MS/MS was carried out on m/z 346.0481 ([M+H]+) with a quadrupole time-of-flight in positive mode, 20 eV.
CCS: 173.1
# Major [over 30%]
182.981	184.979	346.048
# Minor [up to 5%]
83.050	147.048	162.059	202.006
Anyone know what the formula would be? C14H20BrNO2S. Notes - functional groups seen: sulfone, secondary amine, benzene ring, aryl bromide. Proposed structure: Cc1cc(CNCC2(CS(C)(=O)=O)CC2)ccc1Br.
